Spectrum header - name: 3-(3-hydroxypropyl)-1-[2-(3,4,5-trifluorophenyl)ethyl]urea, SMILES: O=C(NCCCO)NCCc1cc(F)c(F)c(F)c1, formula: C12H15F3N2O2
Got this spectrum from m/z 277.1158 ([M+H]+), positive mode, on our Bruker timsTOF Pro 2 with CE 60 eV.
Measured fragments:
# mass/charge,RA,ion
119.0293,1.000,C8H4F+
99.0228,0.509,
139.0354,0.217,C8H5F2+
109.0446,0.182,C7H6F+
133.0264,0.157,C6H4F3+
147.0348,0.130,
76.0765,0.126,C3H10NO+
98.0150,0.110,
